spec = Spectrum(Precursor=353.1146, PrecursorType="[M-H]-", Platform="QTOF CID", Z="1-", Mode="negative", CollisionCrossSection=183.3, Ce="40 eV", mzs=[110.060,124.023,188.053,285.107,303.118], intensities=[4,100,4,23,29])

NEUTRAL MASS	354.1214
CANDIDATE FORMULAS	C10H20F2N8S2 (-0.5 ppm), C17H20F2N2O2S (+1.5 ppm), C8H21ClF2N6O5 (-3.2 ppm), C14H27ClN2O2S2 (+4.6 ppm), C14H16F2N6O3 (-9.4 ppm); 97 CHNOPSFCl formulas within 10 ppm
FORMULA	C17H20F2N2O2S
SMILES	O=C(Nc1ccccc1SC(F)F)C1CCN(C(=O)C2CC2)CC1
